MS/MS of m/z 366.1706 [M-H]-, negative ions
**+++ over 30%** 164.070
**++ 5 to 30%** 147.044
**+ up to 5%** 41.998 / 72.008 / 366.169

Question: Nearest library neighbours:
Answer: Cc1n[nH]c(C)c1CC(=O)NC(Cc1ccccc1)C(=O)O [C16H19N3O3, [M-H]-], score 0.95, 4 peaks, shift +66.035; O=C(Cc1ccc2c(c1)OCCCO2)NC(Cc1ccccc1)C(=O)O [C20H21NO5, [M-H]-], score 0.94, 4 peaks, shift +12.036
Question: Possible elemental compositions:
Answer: C22H25NO4 (-1.3 ppm), C13H24F3N7S (+3.5 ppm), C15H30FN3O2S2 (+4.2 ppm); 29 CHNOPSFCl formulas within 5 ppm
Question: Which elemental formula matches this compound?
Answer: C22H25NO4
Question: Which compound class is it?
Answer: Organic acids and derivatives > Carboxylic acids and derivatives
Question: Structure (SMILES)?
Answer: CC1(C)CCc2cc(CC(=O)NC(Cc3ccccc3)C(=O)O)ccc2O1
Question: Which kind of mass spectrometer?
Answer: Orbitrap ID-X
Question: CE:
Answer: NCE 30%
